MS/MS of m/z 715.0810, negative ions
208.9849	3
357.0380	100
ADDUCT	[2M-H]-
FORMULA	C17H14N2O3S2
PRECURSOR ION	C34H27N4O6S4-
SMILES	O=C(O)CC(NC(=O)c1cnc(-c2ccsc2)s1)c1ccccc1
INSTRUMENT	Bruker timsTOF Pro 2
COLLISION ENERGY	20/40/60 eV combined
CCS	247.8
